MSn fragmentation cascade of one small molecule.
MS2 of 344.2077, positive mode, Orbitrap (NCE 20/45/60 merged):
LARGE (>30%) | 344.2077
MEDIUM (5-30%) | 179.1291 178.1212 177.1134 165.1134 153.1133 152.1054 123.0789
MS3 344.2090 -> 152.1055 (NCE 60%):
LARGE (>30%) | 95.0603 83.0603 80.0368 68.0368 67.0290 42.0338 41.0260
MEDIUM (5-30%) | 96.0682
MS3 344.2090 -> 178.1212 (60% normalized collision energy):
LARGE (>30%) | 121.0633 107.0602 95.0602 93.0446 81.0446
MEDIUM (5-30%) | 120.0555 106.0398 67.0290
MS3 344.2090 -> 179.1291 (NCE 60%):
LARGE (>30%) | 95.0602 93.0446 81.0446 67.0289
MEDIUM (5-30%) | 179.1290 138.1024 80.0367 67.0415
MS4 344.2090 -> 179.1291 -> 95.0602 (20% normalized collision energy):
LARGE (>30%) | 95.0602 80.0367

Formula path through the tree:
C18H26N5O2+ -(C11H14NO2)-> C7H12N4+
C18H26N5O2+ -(C9H12NO2)-> C9H14N4+
C18H26N5O2+ -(C9H11NO2)-> C9H15N4+ -(C4H8N2)-> C5H7N2+
Adduct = [M+H]+
Formula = C18H25N5O2
Smiles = O(c1ccccc1)C(C)C(=O)NCCNc1cc(N(C)C)nc(C)n1
